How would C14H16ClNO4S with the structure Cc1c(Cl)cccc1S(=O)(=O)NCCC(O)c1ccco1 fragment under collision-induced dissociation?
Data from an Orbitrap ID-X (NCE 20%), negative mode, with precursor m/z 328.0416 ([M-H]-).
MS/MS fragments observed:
m/z,intensità,assegnazione
328.0413,1.000,C14H15ClNO4S-
260.0151,0.079,C10H11ClNO3S-
203.9887,0.056,C7H7ClNO2S-
188.9778,0.024,C7H6ClO2S-
173.0074,0.173,
